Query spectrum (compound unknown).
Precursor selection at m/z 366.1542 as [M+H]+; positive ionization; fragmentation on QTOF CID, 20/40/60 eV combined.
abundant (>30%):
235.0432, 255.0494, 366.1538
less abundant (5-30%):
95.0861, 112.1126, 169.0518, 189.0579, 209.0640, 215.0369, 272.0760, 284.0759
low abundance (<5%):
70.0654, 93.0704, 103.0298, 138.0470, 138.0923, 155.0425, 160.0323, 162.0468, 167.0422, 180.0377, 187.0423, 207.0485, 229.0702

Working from [M+H]+: M = 366.1542 - 1.0073 = 365.1469 Da.
Mass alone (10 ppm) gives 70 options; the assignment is C17H18F3N5O, error +1.6 ppm, RDBE 10.
My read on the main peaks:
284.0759 C11H9F3N5O+, loss of C6H10
272.0760 C10H9F3N5O+, loss of C7H10
255.0494 C10H6F3N4O+, loss of C7H13N
235.0432 C10H5F2N4O+, loss of C7H14FN
215.0369 C10H4FN4O+, loss of C7H15F2N
112.1126 C7H14N+, loss of C10H5F3N4O
95.0861 C7H11+, loss of C10H8F3N5O
Possible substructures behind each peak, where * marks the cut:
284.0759 *CN(*)C(=O)Nc1ccn(-c2ncccc2C(F)(F)F)n1
272.0760 *N(*)C(=O)Nc1ccn(-c2ncccc2C(F)(F)F)n1
255.0494 *C(=O)Nc1ccn(-c2ncccc2C(F)(F)F)n1
112.1126 *N1CCCC1C1CC1
Matched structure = 2-cyclopropyl-N-{1-[3-(trifluoromethyl)pyridin-2-yl]-1H-pyrazol-3-yl}pyrrolidine-1-carboxamide, C17H18F3N5O, O=C(Nc1ccn(-c2ncccc2C(F)(F)F)n1)N1CCCC1C1CC1
Caveat: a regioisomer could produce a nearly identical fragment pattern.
